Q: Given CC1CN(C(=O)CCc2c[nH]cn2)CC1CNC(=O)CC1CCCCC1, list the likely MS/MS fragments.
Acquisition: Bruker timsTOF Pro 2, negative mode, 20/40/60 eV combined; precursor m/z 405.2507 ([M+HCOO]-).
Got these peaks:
>30%	359.246 [C20H31N4O2-]
5-30%	121.040 [C6H5N2O-]	237.198 [C14H25N2O-]
<5%	235.158 [C12H19N4O-]	235.180 [C14H23N2O-]	279.209 [C16H27N2O2-]	360.243
